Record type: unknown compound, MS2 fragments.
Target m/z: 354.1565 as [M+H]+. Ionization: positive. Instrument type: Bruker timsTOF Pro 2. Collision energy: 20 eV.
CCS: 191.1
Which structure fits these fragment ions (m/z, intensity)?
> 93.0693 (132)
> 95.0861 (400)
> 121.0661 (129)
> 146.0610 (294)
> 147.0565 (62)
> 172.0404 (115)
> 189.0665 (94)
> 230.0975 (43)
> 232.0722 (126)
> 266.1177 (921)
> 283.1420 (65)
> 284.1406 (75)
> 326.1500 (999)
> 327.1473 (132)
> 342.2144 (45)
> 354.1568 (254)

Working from [M+H]+: M = 354.1565 - 1.0073 = 353.1492 Da.
My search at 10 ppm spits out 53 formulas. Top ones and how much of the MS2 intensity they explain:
C18H19N5O3 +1.2 ppm, 99%
C15H20FN5O4 -2.0 ppm, 99%
C16H24N3O4P -3.5 ppm, 97%
C12H20N9O2P +4.2 ppm, 98%
Fragment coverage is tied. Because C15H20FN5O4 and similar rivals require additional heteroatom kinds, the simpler C18H19N5O3 is chosen (+1.2 ppm; RDBE 12).
Observed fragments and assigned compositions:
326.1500 C18H20N3O3+, loss of nitrogen (N2)
266.1177 C17H16NO2+, loss of CH4N4O
232.0722 C11H10N3O3+, loss of C7H10N2
189.0665 C10H9N2O2+, loss of C8H11N3O
172.0404 C10H6NO2+, loss of C8H14N4O
146.0610 C9H8NO+, loss of C9H12N4O2
121.0661 C8H9O+, loss of C10H11N5O2
95.0861 C7H11+, loss of C11H9N5O3
93.0693 C7H9+, loss of C11H11N5O3
Observed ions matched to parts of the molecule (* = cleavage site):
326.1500 *C(*)(CCC#C)CCC(=O)Nc1ccc(C2CC(=O)NC(=O)N2)cc1
232.0722 *C(=O)Nc1ccc(C2CC(=O)NC(=O)N2)cc1
189.0665 *c1ccc(C2CC(=O)NC(=O)N2)cc1
146.0610 *CCC(=O)Nc1ccc(*)cc1
It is 3-[3-(but-3-yn-1-yl)-3H-diazirin-3-yl]-N-[4-(2,6-dioxo-1,3-diazinan-4-yl)phenyl]propanamide, C18H19N5O3; SMILES string C#CCCC1(CCC(=O)Nc2ccc(C3CC(=O)NC(=O)N3)cc2)N=N1.
